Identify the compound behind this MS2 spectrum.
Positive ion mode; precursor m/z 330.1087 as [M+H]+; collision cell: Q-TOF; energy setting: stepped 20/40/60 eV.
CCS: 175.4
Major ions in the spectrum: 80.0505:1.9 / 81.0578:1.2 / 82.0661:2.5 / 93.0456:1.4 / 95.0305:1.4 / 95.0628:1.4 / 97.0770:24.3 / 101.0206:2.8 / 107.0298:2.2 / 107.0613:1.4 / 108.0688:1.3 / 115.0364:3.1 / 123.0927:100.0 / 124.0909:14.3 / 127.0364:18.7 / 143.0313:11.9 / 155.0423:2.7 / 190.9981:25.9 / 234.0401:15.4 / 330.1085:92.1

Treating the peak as [M+H]+ leaves a neutral of 330.1087 - 1.0073 = 329.1014 Da.
Of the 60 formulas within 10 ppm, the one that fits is C14H17F2N3O2S (+1.4 ppm, RDBE 7).
Formulas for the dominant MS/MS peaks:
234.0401 C9H10F2NO2S+, loss of C5H8N2
190.9981 C7H5F2O2S+, loss of C7H13N3
127.0364 C7H5F2+, loss of C7H13N3O2S
115.0364 C6H5F2+, loss of C8H13N3O2S
97.0770 C5H9N2+, loss of C9H9F2NO2S
Likely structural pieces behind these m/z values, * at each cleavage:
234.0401 *C(C)NS(=O)(=O)c1cc(C)c(F)cc1F
190.9981 *S(=O)(=O)c1cc(C)c(F)cc1F
127.0364 *c1cc(C)c(F)cc1F
115.0364 *c1cc(*)c(F)cc1F
The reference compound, Cc1cc(S(=O)(=O)NC(C)c2cnn(C)c2C)c(F)cc1F, has the formula C14H17F2N3O2S.
